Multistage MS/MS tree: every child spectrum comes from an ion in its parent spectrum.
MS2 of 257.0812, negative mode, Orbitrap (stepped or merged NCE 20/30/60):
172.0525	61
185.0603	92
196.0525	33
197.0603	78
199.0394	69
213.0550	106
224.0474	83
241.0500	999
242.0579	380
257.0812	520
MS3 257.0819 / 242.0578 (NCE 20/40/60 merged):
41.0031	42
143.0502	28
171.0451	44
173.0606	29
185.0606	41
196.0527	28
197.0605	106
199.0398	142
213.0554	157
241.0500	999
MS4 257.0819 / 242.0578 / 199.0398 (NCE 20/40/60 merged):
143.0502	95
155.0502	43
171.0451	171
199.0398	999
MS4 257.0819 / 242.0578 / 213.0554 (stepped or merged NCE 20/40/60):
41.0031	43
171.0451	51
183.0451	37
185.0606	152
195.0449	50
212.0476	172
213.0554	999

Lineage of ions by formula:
C15H13O4-, minus CH3 gives C14H10O4-, minus C2H3O gives C12H7O3-
C15H13O4-, minus CH3 gives C14H10O4-, minus CHO gives C13H9O3-
ADDUCT	[M-H]-
FORMULA	C15H14O4
CLASS	Phenylpropanoids and polyketides / Stilbenes
NP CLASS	Shikimates and Phenylpropanoids; Stilbenoids; Monomeric stilbenes
SMILES	COc1ccc(C=Cc2cc(O)cc(O)c2)cc1O
NAME	Rhapontigenin
REPORTED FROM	Rheum rhaponticum, Rheum rhabarbarum, among others
